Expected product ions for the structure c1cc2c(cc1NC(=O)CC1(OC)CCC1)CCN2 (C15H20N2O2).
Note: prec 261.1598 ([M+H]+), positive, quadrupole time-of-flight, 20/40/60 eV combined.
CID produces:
- strong [above 30% of base peak]: 133.0765 [C8H9N2+]
- medium [5-30%]: 106.0658 [C7H8N+], 161.0716 [C9H9N2O+], 187.1236 [C12H15N2+], 201.1031 [C12H13N2O+], 229.1341 [C14H17N2O+]
- weak [below 5%]: 116.0503 [C8H6N+]
